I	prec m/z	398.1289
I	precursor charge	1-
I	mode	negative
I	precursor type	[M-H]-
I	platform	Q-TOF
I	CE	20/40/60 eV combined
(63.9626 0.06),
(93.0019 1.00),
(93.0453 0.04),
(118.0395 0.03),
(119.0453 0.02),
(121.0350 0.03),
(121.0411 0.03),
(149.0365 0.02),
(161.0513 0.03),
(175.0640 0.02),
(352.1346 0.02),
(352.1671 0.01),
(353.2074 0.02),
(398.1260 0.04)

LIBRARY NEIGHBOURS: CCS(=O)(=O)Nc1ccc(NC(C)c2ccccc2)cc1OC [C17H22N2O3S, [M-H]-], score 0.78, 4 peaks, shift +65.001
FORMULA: C19H21N5O3S
RDBE: 12
SMILES: c12ccccc1CN(S(=O)(=O)CC)C(C(=O)NCc1nnc3ccccn13)C2
NAME: 2-(ethanesulfonyl)-N-({[1,2,4]triazolo[4,3-a]pyridin-3-yl}methyl)-1,2,3,4-tetrahydroisoquinoline-3-carboxamide
